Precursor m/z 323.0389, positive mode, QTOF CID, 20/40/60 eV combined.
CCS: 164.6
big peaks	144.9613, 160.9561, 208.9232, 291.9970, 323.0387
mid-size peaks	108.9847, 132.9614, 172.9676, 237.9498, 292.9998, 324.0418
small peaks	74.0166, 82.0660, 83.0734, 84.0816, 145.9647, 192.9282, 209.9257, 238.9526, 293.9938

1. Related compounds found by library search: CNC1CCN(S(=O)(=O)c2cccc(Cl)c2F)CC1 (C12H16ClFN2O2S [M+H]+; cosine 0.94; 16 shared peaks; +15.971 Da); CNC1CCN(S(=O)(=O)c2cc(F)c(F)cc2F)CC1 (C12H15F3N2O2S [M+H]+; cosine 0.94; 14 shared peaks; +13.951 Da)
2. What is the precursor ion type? [M+H]+
3. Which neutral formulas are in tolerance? C12H16Cl2N2O2S (+2.1 ppm), C7H11Cl2F3N6O (-2.3 ppm), C14H10O9 (-2.7 ppm), C12H9F3O7 (+4.9 ppm), C11H13ClFN2O4P (+9.5 ppm); 105 CHNOPSFCl formulas within 10 ppm
4. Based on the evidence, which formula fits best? C12H16Cl2N2O2S
5. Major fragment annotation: 291.9970 C11H12Cl2NO2S+; 237.9498 C7H6Cl2NO2S+; 208.9232 C6H3Cl2O2S+; 144.9613 C6H3Cl2+; 108.9847 C6H2Cl+; 82.0660 C5H8N+
6. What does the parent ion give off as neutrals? CH5N (methylamine) to 291.9970
7. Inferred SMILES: C1CCC(NC)CN1S(=O)(=O)c1c(Cl)cccc1Cl
